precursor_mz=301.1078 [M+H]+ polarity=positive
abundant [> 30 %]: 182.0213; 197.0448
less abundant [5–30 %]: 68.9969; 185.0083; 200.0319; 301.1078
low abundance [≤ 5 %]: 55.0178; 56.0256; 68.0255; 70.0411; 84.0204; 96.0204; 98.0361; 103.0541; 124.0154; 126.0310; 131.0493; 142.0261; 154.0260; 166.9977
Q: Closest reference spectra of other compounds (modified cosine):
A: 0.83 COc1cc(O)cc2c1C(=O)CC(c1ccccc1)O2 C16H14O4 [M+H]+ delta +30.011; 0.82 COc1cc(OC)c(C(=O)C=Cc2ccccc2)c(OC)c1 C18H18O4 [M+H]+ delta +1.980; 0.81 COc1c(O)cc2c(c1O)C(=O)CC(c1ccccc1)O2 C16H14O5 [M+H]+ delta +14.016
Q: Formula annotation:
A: C17H16O5
Q: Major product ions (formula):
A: 197.0448 C9H9O5+, 182.0213 C8H6O5+, 131.0493 C9H7O+, 124.0154 C6H4O3+, 103.0541 C8H7+
Q: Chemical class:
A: Phenylpropanoids and polyketides > Linear 1,3-diarylpropanoids > Cinnamylphenols
Q: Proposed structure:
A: COc1cc(O)c(O)c(OC)c1C(=O)C=Cc1ccccc1
Q: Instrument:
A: Orbitrap ID-X
Q: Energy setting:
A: stepped or merged NCE 20/30/60
